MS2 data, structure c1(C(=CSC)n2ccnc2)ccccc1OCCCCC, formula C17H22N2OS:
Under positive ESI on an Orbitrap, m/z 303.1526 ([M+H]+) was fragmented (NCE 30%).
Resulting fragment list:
strong (>30%): 69.0443 137.0417 165.0366
medium (5-30%): 41.0384 43.0540 61.0103 71.0851 187.1116
weak (<5%): 62.0181 117.0699 131.0488 145.0644 207.1201
